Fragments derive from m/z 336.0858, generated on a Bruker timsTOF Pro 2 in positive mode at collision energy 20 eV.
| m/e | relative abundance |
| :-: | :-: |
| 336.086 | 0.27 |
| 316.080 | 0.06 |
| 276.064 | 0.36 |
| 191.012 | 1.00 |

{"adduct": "[M+H]+", "formula": "C14H13F4NO4", "fragments": "316.080 C14H13F3NO4+; 276.064 C12H10F4NO2+; 191.012 C8H3F4O+", "smiles": "COC(=O)C1CN(C(=O)c2ccc(F)cc2C(F)(F)F)CCO1"}
